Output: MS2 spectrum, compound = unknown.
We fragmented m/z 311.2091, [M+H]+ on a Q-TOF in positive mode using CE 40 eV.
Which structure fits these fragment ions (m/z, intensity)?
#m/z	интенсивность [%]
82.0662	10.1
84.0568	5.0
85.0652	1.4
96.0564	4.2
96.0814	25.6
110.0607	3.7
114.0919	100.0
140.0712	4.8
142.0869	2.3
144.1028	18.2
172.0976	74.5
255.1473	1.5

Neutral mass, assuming [M+H]+: 311.2091 - 1.0073 = 310.2018 Da.
15 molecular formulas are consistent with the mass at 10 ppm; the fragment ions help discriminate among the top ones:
C13H23FN8 -3.7 ppm, 88%
C15H26N4O3 +4.3 ppm, 100%
C13H28F2N4S +5.0 ppm, 88%
C9H27N8O2P +7.6 ppm, 94%
C20H26N2O -8.7 ppm, 90%
Flag: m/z 255.1473 has no C9H27N8O2P-derived formula; C15H26N4O3 gives C11H19N4O3+.
best_formula=C15H26N4O3 ppm_error=+4.3 rdbe=5
Annotated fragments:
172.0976 C8H14NO3+, loss of C7H13N3
144.1028 C7H14NO2+, loss of C8H13N3O
140.0712 C7H10NO2+, loss of C8H17N3O
114.0919 C6H12NO+, loss of C9H15N3O2
96.0814 C6H10N+, loss of C9H17N3O3
84.0568 C3H6N3+, loss of C12H21NO3
82.0662 C5H8N+, loss of C10H19N3O3
Substructures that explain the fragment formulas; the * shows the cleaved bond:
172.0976 *CN1CCCC1(COC)C(=O)O*
144.1028 *C(=O)C1(COC)CCCN1*
140.0712 *C(=O)C1(COC)CCCN1*
114.0919 *N1CCCC1(*)COC
Solution: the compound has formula C15H26N4O3 and SMILES c1nnn(C)c1CN1CCCC1(COC)C(=O)OC(C)(C)C.
